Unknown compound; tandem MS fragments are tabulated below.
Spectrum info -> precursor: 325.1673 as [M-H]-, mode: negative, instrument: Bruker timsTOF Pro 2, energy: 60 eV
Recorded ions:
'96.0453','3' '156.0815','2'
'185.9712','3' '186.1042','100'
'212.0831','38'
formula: C18H22N4O2
smiles: CC(=O)N1CCC(C(=O)Nc2cc(-c3cc(C)cc(C)c3)n[nH]2)C1
